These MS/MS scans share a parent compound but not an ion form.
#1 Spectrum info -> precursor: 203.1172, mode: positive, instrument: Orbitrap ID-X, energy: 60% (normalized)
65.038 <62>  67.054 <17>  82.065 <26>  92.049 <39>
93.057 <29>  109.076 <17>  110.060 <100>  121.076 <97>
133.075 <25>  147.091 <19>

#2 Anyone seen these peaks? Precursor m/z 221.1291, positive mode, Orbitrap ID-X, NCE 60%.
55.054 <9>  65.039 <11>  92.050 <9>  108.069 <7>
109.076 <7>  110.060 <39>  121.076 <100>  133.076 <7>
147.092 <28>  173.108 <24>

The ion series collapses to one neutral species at 220.1205 from 203.1172 as [M+H-H2O]+; 220.1218 from 221.1291 as [M+H]+.
- what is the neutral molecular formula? C12H16N2O2
- What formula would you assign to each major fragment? from the [M+H-H2O]+ precursor, 121.076 C7H9N2+, 110.060 C6H8NO+, 93.057 C6H7N+, 92.049 C6H6N+, 65.038 C5H5+
- Deduced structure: N1(c2ccc(C)cn2)CCC(C(=O)O)CC1
